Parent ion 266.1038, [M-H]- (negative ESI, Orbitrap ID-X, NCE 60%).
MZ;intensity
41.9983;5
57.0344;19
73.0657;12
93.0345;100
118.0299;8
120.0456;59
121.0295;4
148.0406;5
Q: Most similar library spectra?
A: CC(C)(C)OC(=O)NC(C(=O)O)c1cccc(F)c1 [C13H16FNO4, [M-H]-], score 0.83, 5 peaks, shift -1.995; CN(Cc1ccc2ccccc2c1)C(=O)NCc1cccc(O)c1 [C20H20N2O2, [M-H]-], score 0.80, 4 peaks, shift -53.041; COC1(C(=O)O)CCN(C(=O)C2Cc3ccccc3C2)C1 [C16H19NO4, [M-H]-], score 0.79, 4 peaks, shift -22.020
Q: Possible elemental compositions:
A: C13H17NO5 (+1.5 ppm), C11H19F2NO2S (+2.3 ppm), C10H18FNO6 (-2.8 ppm); 8 CHNOPSFCl formulas within 5 ppm
Q: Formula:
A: C13H17NO5
Q: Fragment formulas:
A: 120.0456 C7H6NO-; 93.0345 C6H5O-; 57.0344 C3H5O-
Q: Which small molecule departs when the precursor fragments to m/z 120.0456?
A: C6H10O4
Q: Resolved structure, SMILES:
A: CC(C)(C)OC(=O)NC(C(=O)O)c1ccc(O)cc1
